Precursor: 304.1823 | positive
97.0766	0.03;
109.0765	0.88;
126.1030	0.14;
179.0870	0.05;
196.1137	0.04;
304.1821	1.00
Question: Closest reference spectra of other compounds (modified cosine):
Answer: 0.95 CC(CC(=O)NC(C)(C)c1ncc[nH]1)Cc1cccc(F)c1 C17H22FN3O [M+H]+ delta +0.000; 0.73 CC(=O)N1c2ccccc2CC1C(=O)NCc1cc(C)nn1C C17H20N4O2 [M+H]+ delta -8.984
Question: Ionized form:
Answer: [M+H]+
Question: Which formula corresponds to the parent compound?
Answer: C17H22FN3O
Question: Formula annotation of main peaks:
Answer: 179.0870 C11H12FO+, 126.1030 C6H12N3+, 109.0765 C6H9N2+
Question: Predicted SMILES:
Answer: Cc1nc(CNC(=O)CC(C)Cc2cccc(F)c2)[nH]c1C
Question: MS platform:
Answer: Bruker timsTOF Pro 2
Question: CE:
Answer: 20 eV
Question: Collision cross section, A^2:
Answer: 168.1
